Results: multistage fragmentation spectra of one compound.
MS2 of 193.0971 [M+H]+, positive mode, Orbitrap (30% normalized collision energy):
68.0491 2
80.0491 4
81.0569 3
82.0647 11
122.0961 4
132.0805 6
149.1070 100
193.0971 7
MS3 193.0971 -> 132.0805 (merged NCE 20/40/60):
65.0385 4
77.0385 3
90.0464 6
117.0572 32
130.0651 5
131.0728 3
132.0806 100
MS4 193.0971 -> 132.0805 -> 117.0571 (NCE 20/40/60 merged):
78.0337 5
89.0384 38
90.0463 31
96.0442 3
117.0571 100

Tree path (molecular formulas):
C10H13N2O2+ -(CH3NO2)-> C9H10N+ -(CH3)-> C8H7N+
{"formula": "C10H12N2O2", "name": "3-(Pyrrolidin-1-yl)isonicotinic acid", "smiles": "O=C(O)c1ccncc1N1CCCC1"}
